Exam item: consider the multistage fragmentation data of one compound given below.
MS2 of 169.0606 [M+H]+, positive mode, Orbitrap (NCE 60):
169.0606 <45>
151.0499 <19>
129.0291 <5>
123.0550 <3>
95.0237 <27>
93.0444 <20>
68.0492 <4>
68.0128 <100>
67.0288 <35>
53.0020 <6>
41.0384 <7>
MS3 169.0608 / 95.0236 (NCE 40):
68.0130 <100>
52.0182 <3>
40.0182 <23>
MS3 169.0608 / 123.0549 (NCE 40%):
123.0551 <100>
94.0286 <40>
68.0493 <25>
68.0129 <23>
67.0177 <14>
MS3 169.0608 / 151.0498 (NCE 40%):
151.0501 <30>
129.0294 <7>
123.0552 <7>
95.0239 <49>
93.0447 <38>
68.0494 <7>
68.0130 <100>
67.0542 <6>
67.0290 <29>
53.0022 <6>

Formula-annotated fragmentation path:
C7H9N2O3+, minus C3H6O2 gives C4H3N2O+
C7H9N2O3+, minus CH2O2 gives C6H7N2O+
C7H9N2O3+, minus H2O gives C7H7N2O2+
What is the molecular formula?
C7H8N2O3
Structural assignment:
O=C(O)c1cc2n(n1)CCCO2
Assigned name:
6,7-dihydro-5H-pyrazolo[5,1-b][1,3]oxazine-2-carboxylic acid
